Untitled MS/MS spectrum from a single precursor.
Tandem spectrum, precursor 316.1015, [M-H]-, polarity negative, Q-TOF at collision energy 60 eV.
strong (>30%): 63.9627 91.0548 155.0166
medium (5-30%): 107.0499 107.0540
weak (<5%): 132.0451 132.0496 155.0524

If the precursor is [M-H]-, then M = 316.1015 + 1.0073 = 317.1088 Da.
With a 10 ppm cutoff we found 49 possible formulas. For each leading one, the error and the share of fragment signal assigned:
C17H19NO3S +0.7 ppm, 100%
C14H20FNO4S -2.9 ppm, 100%
C11H20N5O2PS +3.9 ppm, 100%
C12H19F4NO2S +4.8 ppm, 100%
Rather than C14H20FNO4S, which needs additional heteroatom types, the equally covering C17H19NO3S is selected (+0.7 ppm, RDBE 9).
The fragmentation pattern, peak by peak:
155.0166 C7H7O2S-, loss of C10H11NO
132.0451 C8H6NO-, loss of C9H12O2S
91.0548 C7H7-, loss of C10H11NO3S
63.9627 O2S-, loss of C17H18NO
Putative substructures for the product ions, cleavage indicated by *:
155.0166 *S(=O)(=O)c1ccc(C)cc1
132.0451 *C(=O)Nc1ccccc1C
Our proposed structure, Cc1ccc(S(=O)(=O)CCC(=O)Nc2ccccc2C)cc1, matches the formula C17H19NO3S.
